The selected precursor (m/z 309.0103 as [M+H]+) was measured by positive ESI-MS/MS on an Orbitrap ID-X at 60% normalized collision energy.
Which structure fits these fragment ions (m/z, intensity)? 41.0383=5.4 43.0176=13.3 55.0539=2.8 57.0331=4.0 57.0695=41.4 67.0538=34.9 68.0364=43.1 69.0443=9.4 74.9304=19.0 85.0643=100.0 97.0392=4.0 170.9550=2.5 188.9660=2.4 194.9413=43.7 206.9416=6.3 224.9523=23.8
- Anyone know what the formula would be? C9H13IN2O2
- Which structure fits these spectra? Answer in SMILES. OCc1cn(C2CCCCO2)nc1I
